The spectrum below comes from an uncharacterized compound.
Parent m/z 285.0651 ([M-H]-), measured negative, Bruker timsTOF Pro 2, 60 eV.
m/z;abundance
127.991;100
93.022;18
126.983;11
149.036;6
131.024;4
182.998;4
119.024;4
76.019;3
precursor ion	C12H14ClN2O4-
formula	C12H15ClN2O4
smiles	CC(C)COc1ncc(C(=O)NCC(=O)O)cc1Cl
